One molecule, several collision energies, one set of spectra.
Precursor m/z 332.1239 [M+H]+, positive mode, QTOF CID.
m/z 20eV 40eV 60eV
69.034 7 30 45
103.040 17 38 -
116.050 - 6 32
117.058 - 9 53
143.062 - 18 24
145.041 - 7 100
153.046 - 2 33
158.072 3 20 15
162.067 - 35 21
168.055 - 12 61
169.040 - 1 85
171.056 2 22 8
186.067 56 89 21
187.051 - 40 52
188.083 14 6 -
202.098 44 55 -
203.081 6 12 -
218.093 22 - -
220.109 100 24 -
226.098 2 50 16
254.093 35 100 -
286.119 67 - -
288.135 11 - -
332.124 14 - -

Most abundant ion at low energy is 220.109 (C11H14N3O2+); at high energy it is 145.041 (C8H5N2O+).
1. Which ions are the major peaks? 288.135 C15H18N3O3+, 286.119 C15H16N3O3+, 254.093 C14H12N3O2+, 226.098 C13H12N3O+, 220.109 C11H14N3O2+, 218.093 C11H12N3O2+, 202.098 C11H12N3O+, 188.083 C10H10N3O+
2. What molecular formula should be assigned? C16H17N3O5
3. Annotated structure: COC(C)(C(=O)O)C(=O)Nc1cccc(-c2noc(C3CC3)n2)c1
4. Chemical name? 2-{[3-(5-cyclopropyl-1,2,4-oxadiazol-3-yl)phenyl]carbamoyl}-2-methoxy-2-methylacetic acid
